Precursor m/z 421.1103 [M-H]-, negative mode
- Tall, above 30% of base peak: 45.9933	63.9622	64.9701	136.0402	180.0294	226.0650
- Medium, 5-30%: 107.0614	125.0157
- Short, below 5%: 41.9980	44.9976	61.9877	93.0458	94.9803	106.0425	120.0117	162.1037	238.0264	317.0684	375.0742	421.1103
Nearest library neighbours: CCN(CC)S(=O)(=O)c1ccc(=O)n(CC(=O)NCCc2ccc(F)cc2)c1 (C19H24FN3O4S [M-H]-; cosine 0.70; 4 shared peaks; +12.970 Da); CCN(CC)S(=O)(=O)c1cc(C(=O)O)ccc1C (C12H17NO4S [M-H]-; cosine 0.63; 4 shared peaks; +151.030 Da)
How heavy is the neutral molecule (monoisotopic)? 422.1179
Formulas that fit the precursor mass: C19H23ClN4O3S (-0.9 ppm), C16H26N2O7S2 (-1.3 ppm), C17H17ClF2N8O (-1.5 ppm); 116 CHNOPSFCl formulas within 5 ppm
Anyone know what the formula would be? C19H23ClN4O3S
Proposed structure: O=C(Cc1ccccc1Cl)NCCS(=O)(=O)N1CCN(c2ccccn2)CC1
Which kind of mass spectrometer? Orbitrap ID-X, MSn scans merged into one pseudo-MS2
Collision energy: stepped or merged NCE 20/30/40/60
